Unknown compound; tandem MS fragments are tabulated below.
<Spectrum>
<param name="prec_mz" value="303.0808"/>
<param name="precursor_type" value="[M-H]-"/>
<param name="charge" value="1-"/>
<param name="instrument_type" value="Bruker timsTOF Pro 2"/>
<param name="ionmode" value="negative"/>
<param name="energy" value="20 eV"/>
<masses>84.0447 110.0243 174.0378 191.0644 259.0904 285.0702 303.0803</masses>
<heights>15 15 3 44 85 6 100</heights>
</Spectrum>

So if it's [M-H]-, the molecule itself is 303.0808 + 1.0073 = 304.0881 Da.
formula_candidates=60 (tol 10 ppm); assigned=C15H16N2O3S; error=-0.3 ppm; rdbe=9
Subformula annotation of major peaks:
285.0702 C15H13N2O2S-, loss of water (H2O)
259.0904 C14H15N2OS-, loss of carbon dioxide (CO2)
191.0644 C10H11N2S-, loss of C5H4O3
110.0243 C5H4NO2-, loss of C10H11NOS
84.0447 C4H6NO-, loss of C11H9NO2S
Substructure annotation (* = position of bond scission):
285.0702 *C(=O)C1CC1C(=O)NCCCc1nc2ccccc2s1
259.0904 *C1CC1C(=O)NCCCc1nc2ccccc2s1
191.0644 *NCCCc1nc2ccccc2s1
110.0243 *NC(=O)C1CC1C(*)=O
The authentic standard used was 2-{[3-(1,3-benzothiazol-2-yl)propyl]carbamoyl}cyclopropane-1-carboxylic acid, C15H16N2O3S, SMILES O=C(O)C1CC1C(=O)NCCCc1nc2ccccc2s1.
